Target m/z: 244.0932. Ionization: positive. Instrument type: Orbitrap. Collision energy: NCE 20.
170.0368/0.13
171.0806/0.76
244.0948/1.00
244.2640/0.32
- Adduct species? [M+NH4]+
- Neutral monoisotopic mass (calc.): 226.0590
- Deduce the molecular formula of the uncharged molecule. C9H10N2O5
